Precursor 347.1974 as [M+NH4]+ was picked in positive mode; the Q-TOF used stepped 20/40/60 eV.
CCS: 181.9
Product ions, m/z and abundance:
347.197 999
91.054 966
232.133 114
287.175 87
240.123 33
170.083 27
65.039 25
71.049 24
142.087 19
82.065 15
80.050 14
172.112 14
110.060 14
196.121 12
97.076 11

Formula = C17H20FN5O
Precursor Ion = C17H24FN6O+
Fragments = 240.123 C13H14N5+; 91.054 C7H7+
Name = 3-{3-[(2-fluorophenyl)methyl]-5H,6H,7H,8H-[1,2,4]triazolo[4,3-a]pyrazin-7-yl}piperidin-2-one
Smiles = C1CCNC(=O)C1N1CCn2c(Cc3ccccc3F)nnc2C1
